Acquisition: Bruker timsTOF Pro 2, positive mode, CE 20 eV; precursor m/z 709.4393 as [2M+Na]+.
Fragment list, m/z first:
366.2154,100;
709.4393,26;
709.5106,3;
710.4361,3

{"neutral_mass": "343.2260", "formula": "C20H29N3O2", "precursor_ion": "C40H58N6NaO4+"}
